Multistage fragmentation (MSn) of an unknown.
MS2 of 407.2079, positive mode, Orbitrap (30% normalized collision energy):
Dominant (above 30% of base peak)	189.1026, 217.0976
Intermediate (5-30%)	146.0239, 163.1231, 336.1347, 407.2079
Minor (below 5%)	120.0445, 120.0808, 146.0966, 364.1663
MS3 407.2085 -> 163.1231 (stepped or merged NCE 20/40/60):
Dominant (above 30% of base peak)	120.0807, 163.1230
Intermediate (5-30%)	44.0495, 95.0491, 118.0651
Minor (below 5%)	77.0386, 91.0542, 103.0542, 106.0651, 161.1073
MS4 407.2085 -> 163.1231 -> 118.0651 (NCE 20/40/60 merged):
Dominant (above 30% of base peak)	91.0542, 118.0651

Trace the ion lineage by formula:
C23H27N4O3+ -(C13H12N2O3)-> C10H15N2+ -(C2H7N)-> C8H8N+
Which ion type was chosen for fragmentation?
[M+H]+
Predicted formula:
C23H26N4O3
Molecular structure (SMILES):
O=C(Nc1ccc(C(=O)N2CCCC2)cc1)C(=O)N1CCN(c2ccccc2)CC1
